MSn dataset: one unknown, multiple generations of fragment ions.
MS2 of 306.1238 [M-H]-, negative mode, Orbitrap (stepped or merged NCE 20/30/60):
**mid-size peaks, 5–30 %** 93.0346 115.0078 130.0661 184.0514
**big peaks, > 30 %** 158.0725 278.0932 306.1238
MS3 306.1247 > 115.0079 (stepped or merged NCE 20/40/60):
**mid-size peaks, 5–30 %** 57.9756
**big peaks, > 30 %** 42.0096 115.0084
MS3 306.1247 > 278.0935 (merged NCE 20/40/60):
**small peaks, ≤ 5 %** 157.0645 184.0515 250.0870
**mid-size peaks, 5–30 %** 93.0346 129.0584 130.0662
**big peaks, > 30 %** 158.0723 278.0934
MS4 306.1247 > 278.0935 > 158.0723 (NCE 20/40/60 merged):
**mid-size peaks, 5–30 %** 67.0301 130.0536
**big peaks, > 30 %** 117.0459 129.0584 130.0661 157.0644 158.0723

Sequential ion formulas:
C18H16N3O2- -(C2H4)-> C16H12N3O2- -(C7H4O2)-> C9H8N3-
Formula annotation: C18H17N3O2
Identify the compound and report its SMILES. c1(-c2ccn[nH]2)ccc(NC(=O)c2ccccc2OCC)cc1
Which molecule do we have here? 2-ethoxy-N-[4-(1H-pyrazol-3-yl)phenyl]benzamide
